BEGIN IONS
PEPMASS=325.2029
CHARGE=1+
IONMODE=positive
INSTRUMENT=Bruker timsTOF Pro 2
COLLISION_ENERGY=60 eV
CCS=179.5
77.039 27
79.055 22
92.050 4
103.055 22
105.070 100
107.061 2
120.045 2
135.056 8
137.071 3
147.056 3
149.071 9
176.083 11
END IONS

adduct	[M+H]+
formula	C19H24N4O
smiles	C(C)N(Cc1nc(N)c2c(C)c(C)oc2n1)Cc1ccccc1C
